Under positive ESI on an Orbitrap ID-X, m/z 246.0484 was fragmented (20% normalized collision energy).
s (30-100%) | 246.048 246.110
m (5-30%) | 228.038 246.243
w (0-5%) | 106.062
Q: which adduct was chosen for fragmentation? [M+H]+. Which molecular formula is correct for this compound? C9H6F3N3O2.
